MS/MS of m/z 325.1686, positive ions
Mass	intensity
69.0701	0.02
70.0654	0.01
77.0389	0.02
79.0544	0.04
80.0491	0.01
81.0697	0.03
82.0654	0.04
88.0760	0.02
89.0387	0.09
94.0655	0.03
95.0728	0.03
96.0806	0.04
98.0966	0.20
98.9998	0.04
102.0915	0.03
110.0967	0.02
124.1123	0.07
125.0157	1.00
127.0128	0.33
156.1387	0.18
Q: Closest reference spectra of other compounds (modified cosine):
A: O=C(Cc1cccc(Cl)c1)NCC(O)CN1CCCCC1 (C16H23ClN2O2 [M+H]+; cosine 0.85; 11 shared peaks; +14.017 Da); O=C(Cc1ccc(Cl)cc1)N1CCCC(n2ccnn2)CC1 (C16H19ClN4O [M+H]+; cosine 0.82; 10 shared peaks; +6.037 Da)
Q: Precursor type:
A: [M+H]+
Q: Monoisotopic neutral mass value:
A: 324.1605
Q: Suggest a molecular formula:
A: C17H25ClN2O2
Q: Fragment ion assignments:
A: 156.1387 C9H18NO+; 125.0157 C7H6Cl+; 98.0966 C6H12N+
Q: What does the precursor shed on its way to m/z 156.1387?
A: C8H8ClNO
Q: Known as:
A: 2-(2-chlorophenyl)-N-{[1-(2-methoxyethyl)piperidin-4-yl]methyl}acetamide
Q: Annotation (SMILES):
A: c1cccc(Cl)c1CC(=O)NCC1CCN(CCOC)CC1
Q: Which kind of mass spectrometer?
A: Bruker timsTOF Pro 2
Q: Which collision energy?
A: 60 eV
Q: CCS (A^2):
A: 173.9
